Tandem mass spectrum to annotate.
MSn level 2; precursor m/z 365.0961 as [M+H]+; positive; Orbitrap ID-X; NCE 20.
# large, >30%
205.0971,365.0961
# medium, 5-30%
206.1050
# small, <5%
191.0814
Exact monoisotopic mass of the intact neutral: 364.0893. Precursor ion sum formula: C17H18FN2O4S+. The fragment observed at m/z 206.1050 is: C11H14N2O2+. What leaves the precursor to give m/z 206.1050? C6H4FO2S. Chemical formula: C17H17FN2O4S. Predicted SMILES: COc1ccc(NS(=O)(=O)c2ccccc2F)cc1N1CCCC1=O.
